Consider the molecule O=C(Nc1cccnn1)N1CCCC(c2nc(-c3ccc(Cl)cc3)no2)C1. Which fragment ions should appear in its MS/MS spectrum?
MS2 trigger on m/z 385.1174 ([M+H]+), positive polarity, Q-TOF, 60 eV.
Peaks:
idx	m/z (Th)	INTENSITY	label
1	79.0302	4
2	84.0820	19	C5H10N+
3	111.0005	9	C6H4Cl+
4	122.0359	100
5	151.0063	10	C7H4ClN2+
6	165.0218	5	C8H6ClN2+
7	172.1002	3	C11H12N2+
8	179.0014	12	C8H4ClN2O+
